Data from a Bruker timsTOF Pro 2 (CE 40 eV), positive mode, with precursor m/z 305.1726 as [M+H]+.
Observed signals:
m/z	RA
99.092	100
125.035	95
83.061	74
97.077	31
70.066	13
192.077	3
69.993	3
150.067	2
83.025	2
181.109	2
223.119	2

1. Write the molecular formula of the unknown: C14H20N6O2
2. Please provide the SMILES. Cc1cc(NC(=O)N2CCN(C)C(c3nccn3C)C2)no1
